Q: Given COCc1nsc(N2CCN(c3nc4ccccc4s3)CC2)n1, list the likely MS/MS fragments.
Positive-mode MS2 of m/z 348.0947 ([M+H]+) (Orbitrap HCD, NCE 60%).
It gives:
175.0323; 100 / 163.0321; 88 / 149.0290; 63 / 257.0857; 57 / 189.0480; 53 / 177.0479; 52 / 176.0401; 38 / 202.0433; 35 / 283.0890; 33 / 71.9899; 32 / 68.0491; 28 / 255.0577; 25 / 190.0433; 24 / 216.0590; 24 / 230.0746; 20 / 203.0637; 17 / 282.0812; 16 / 150.0369; 16 / 207.0045; 15 / 136.0212; 15
